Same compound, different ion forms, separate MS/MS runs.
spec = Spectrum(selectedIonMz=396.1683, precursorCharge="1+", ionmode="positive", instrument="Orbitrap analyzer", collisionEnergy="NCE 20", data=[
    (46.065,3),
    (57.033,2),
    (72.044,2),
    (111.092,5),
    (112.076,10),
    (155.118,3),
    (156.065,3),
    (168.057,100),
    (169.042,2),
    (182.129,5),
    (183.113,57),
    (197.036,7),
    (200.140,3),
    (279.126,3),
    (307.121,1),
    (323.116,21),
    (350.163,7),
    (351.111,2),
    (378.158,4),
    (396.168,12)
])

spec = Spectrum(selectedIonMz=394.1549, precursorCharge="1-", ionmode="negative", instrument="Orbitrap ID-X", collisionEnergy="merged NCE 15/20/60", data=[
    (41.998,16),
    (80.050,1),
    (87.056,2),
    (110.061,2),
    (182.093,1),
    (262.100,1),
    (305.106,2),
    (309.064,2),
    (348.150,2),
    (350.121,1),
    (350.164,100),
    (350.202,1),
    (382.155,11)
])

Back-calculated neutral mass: 395.1610 from 396.1683 as [M+H]+, 395.1622 from 394.1549 as [M-H]-.
Q: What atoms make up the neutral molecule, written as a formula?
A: C19H26ClN3O4
Q: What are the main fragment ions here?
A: from the [M-H]- precursor, 382.155 C18H25ClN3O4-, 350.164 C18H25ClN3O2-, 41.998 CNO-
Q: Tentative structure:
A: CCC(NC(=O)C1CCN(C(=O)N(C)C)CC1)(C(=O)O)c1ccc(Cl)cc1
